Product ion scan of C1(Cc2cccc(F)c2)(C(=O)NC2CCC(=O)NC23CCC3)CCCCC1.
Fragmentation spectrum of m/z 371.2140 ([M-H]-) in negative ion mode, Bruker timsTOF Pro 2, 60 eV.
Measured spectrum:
moz <- c(82.0304, 95.0255, 95.0295, 109.0400, 109.0460, 124.0762, 125.0731, 137.0357, 164.0711, 174.0466, 217.1000, 217.1053, 217.1090, 234.1279, 234.1319, 315.1521)
abundance <- c(39, 27, 6, 11, 78, 21, 14, 100, 10, 7, 15, 6, 5, 15, 6, 9)
assignment <- c("C4H4NO-", NA, "C6H4F-", "C5H5N2O-", "C7H6F-", "C7H10NO-", NA, "C6H5N2O2-", "C9H10NO2-", NA, NA, NA, "C13H15NO2-", NA, NA, "C18H20FN2O2-")
